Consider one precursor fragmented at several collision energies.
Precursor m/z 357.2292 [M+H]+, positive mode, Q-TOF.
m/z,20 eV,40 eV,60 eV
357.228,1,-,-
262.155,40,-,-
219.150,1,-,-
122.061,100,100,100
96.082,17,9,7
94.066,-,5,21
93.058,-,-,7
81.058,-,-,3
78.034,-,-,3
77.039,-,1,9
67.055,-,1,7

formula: C20H28N4O2
smiles: C1CC(NC(=O)c2c(C)ccn2C)CCC1NC(=O)c1c(C)ccn1C
name: N-[4-(1,3-dimethyl-1H-pyrrole-2-amido)cyclohexyl]-1,3-dimethyl-1H-pyrrole-2-carboxamide
